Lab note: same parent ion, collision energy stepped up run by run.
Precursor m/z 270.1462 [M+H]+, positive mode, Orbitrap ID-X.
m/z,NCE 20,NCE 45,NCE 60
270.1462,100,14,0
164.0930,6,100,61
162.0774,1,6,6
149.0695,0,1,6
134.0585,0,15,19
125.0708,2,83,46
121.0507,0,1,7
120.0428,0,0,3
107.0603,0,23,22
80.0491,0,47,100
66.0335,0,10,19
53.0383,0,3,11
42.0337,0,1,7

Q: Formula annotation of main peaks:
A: 164.0930 C7H10N5+; 134.0585 C6H6N4+; 107.0603 C6H7N2+
Q: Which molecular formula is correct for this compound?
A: C13H15N7
Q: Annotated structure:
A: Cc1cnc(Cn2cnc3c(N(C)C)ncnc32)cn1
